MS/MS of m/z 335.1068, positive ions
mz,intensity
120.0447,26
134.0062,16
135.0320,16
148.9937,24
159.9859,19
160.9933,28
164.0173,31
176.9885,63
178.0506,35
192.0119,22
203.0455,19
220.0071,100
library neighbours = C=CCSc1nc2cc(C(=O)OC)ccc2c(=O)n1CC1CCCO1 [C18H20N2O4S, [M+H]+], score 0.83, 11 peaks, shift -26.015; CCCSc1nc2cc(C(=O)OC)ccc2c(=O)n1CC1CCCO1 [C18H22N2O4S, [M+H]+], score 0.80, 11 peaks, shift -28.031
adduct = [M+H]+
candidate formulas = C11H21F2O7P (+0.7 ppm), C16H18N2O4S (+2.4 ppm), C16H21ClF2OS (+7.6 ppm), C7H17F3N8S2 (+7.6 ppm), C15H17F3O5 (-9.8 ppm); 89 CHNOPSFCl formulas within 10 ppm
formula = C16H18N2O4S
fragments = 220.0071 C10H6NO3S+, 203.0455 C10H7N2O3+
smiles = C=CCSc1nc2cc(C(=O)OC)ccc2c(=O)n1CC(C)O
name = methyl 3-(2-hydroxypropyl)-4-oxo-2-(prop-2-en-1-ylsulfanyl)-3,4-dihydroquinazoline-7-carboxylate
instrument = Bruker timsTOF Pro 2
collision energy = 60 eV
ccs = 175.5
